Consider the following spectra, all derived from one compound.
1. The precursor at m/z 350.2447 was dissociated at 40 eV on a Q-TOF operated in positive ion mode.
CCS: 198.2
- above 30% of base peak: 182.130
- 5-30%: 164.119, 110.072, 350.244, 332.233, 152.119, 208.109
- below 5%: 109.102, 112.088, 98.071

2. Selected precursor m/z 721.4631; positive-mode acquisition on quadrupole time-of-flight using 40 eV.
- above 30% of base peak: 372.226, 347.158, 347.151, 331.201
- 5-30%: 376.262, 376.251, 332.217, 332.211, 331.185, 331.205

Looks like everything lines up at 349.2374 from 350.2447 as [M+H]+; 349.2369 from 721.4631 as [2M+Na]+ neutral.
Top-ranked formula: C19H31N3O3
Assigned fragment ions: from the [2M+Na]+ precursor, 372.226 C19H31N3NaO3+, 331.201 C19H27N2O3+
2D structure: CC(C)C1CC(CC(=O)Nc2cc(C3CCCOC3)nn2C)CCO1
